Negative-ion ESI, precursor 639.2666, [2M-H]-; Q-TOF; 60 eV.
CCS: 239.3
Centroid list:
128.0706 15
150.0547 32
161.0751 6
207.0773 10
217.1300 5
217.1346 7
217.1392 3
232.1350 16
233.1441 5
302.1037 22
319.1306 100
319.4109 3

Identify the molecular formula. C16H20N2O5
Write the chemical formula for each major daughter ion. 319.1306 C16H19N2O5-; 302.1037 C16H16NO5-; 232.1350 C14H18NO2-; 217.1346 C13H17N2O-; 207.0773 C10H11N2O3-; 150.0547 C8H8NO2-; 128.0706 C6H10NO2-
Give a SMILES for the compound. CC1(C(=O)O)CCN(C(=O)COc2ccc(CC(N)=O)cc2)C1
